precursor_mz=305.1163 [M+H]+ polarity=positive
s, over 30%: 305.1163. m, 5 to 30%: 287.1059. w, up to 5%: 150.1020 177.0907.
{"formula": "C15H17ClN4O", "fragments": "287.1059 C15H16ClN4+; 150.1020 C8H12N3+", "neutral_losses": "H2O (water) to 287.1059", "groups": "amide, benzene ring, pyrimidine, aryl chloride", "smiles": "Cc1cc(N(C)C)nc(CNC(=O)c2cccc(Cl)c2)n1", "instrument": "Orbitrap ID-X", "collision_energy": "NCE 20"}
